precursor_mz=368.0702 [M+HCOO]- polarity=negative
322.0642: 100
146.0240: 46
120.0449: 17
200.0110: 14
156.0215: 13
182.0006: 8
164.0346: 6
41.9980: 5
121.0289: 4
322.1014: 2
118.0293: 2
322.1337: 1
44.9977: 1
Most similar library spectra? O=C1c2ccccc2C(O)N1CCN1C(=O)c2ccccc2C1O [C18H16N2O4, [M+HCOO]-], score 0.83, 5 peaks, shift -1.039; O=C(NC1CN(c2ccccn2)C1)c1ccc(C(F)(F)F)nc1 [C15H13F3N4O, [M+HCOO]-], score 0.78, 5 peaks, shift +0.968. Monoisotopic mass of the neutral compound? 323.0724. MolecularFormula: C16H15ClFNO3. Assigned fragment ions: 322.0642 C16H14ClFNO3-; 200.0110 C8H7ClNO3-; 182.0006 C8H5ClNO2-; 164.0346 C8H6NO3-; 156.0215 C7H7ClNO-; 146.0240 C8H4NO2-; 120.0449 C7H6NO-; 41.9980 CNO-. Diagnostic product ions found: 41.9980 = cyanate. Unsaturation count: 9. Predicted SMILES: O=C(NCc1ccc(Cl)c(O)c1)OCCc1ccc(F)cc1. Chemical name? 4-FLUOROPHENETHYL 4-CHLORO-3-HYDROXYBENZYLCARBAMATE. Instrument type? Orbitrap ID-X. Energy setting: NCE 15/20/60 merged.
